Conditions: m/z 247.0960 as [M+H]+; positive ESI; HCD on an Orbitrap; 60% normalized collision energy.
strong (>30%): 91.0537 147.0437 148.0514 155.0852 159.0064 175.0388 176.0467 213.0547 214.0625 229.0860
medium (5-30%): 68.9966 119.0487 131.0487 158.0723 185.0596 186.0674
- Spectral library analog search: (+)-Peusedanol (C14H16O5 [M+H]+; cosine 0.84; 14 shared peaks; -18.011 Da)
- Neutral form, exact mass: 246.0892
- So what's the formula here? C14H14O4
- Signature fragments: 91.0537 = benzyl/tropylium
- Class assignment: Phenylpropanoids and polyketides > Coumarins and derivatives > Pyranocoumarins
- Substructure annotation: alcohol, benzene ring
- Output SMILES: CC1(C)Oc2cc3oc(=O)ccc3cc2CC1O
- State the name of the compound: Decursinol, (-)-
- Which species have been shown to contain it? Angelica gigas, Phlojodicarpus villosus
